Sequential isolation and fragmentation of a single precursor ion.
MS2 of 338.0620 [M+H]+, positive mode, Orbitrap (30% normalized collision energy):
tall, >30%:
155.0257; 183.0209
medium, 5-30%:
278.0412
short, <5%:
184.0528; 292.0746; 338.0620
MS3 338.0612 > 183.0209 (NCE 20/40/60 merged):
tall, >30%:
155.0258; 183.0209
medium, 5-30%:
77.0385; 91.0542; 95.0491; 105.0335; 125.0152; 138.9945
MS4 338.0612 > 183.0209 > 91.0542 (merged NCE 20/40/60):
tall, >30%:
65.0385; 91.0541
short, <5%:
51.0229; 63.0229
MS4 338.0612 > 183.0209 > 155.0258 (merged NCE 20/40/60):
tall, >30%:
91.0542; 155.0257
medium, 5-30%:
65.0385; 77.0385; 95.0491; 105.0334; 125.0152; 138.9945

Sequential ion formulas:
C16H17ClNO3S+ -(C7H9NOS)-> C9H8ClO2+ -(C2HClO2)-> C7H7+
C16H17ClNO3S+ -(C7H9NOS)-> C9H8ClO2+ -(CO)-> C8H8ClO+
{"formula": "C16H16ClNO3S", "class": "Organic acids and derivatives > Carboxylic acids and derivatives > Amino acids, peptides, and analogues", "smiles": "COC(=O)C(c1ccccc1Cl)N1CCC2SC(=O)C=C2C1", "name": "clopidogrel thiolactone"}
